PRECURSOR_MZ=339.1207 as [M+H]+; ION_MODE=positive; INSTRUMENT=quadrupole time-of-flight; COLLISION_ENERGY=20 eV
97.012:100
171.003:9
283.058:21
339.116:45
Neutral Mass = 338.1123
Candidate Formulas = C14H23ClO7 (+0.6 ppm), C24H18S (+1.5 ppm), C12H23Cl2F3N2O (-1.6 ppm), C16H22N2O2S2 (+3.4 ppm), C9H22F3N4O2PS (-5.6 ppm); 79 CHNOPSFCl formulas within 10 ppm
Formula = C16H22N2O2S2
Precursor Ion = C16H23N2O2S2+
Smiles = CC(C)(C)NS(=O)(=O)c1ccccc1CNCc1cccs1
